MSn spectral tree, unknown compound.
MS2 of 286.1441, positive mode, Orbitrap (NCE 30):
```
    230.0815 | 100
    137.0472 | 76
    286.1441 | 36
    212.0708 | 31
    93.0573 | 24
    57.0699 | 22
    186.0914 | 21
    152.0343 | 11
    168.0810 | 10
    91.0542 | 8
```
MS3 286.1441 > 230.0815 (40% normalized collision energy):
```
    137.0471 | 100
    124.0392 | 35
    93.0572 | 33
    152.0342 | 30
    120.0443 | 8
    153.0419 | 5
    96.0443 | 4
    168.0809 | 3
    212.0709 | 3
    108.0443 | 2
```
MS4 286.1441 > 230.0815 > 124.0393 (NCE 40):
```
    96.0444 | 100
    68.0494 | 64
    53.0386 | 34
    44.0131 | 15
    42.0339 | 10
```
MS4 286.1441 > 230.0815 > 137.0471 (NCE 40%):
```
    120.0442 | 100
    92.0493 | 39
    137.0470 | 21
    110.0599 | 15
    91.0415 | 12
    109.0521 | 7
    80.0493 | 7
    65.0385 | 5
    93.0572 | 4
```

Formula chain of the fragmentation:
C17H20NO3+ -(C4H8)-> C13H12NO3+ -(C7H6O)-> C6H6NO2+
C17H20NO3+ -(C4H8)-> C13H12NO3+ -(C6H5O)-> C7H7NO2+
adduct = [M+H]+
formula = C17H19NO3
smiles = c1ccc(Oc2ccc(C(=O)O)cc2NCCCC)cc1
